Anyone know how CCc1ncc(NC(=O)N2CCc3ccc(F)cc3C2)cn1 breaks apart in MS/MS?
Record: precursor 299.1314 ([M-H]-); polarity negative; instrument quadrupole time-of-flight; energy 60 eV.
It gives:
Big peaks	107.0496,122.0730
Mid-size peaks	126.0355,128.0502,134.0392,146.0413,148.0565
Small peaks	95.0624,133.0277
